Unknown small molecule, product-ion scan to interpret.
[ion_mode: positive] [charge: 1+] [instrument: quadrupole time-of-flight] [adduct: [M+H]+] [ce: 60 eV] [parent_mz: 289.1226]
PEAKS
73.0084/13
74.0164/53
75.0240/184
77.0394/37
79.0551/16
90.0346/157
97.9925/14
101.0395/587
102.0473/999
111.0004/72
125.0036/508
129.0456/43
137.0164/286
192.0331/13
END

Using [M+H]+, the arithmetic 289.1226 - 1.0073 gives 288.1153 Da for M.
For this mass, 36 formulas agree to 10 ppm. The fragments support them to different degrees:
C11H18FN4O2P +0.6 ppm, 98%
C15H17ClN4 +4.0 ppm, 100%
C13H13FN6O +6.4 ppm, 100%
Rather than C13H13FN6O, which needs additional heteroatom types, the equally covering C15H17ClN4 is selected (+4.0 ppm, RDBE 9).
Main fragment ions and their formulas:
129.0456 C8H5N2+, loss of C7H13ClN2
111.0004 C6H4Cl+, loss of C9H14N4
77.0394 C6H5+, loss of C9H13ClN4; phenyl
75.0240 C6H3+, loss of C9H15ClN4
74.0164 C6H2+, loss of C9H16ClN4
Which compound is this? N-{[2-(4-chlorophenyl)-2H-1,2,3-triazol-4-yl]methyl}spiro[2.3]hexan-5-amine, C15H17ClN4, SMILES Clc1ccc(-n2ncc(CNC3CC4(CC4)C3)n2)cc1.
